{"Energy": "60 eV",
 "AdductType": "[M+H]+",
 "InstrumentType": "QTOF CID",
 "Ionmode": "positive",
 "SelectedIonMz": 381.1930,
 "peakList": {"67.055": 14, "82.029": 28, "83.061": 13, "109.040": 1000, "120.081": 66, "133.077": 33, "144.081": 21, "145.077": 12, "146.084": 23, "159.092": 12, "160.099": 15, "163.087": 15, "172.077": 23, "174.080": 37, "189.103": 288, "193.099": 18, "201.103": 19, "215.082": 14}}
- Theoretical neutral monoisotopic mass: 380.1848
- Can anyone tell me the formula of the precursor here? C21H25N4O3+
- Assign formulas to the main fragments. 189.103 C11H13N2O+, 174.080 C10H10N2O+, 133.077 C8H9N2+, 120.081 C8H10N+, 109.040 C5H5N2O+
- Which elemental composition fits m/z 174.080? C10H10N2O+
- Lost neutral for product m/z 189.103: C10H12N2O2
- Elemental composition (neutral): C21H24N4O3
- RDB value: 12
- Present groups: amide, benzene ring, pyrazole
- Which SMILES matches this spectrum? Cc1coc(-c2ccc(C)c(NC(=O)c3cnn(C4CCOCC4)c3C)c2)n1
